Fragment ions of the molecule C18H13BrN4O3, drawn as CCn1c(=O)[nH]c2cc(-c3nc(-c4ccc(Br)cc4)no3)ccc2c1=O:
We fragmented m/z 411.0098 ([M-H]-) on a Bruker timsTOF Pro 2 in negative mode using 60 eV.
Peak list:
strong (>30%): 78.919 143.026 188.060 194.956 214.064 296.966 310.968 339.973
CCS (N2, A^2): 192.9
